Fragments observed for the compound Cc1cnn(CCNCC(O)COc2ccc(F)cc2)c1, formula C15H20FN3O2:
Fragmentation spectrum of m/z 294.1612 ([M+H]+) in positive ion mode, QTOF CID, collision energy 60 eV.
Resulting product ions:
peak 75.023 / 18 "C6H3+"; peak 77.038 / 27 "C6H5+"; peak 84.081 / 10 "C5H10N+"; peak 95.029 / 100 "C6H4F+"; peak 97.045 / 24 "C6H6F+"; peak 103.054 / 16 "C8H7+"; peak 125.040 / 8 "C7H6FO+"
